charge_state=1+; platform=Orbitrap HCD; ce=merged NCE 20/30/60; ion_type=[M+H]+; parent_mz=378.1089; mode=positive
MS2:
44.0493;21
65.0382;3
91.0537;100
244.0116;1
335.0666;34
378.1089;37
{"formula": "C21H19N3S2", "groups": "tertiary amine; nitrile; thioether; benzene ring; pyridine; thiophene", "smiles": "C(#N)c1c(SCc2ccccc2)nc2c(c1-c1cccs1)CN(C)CC2"}
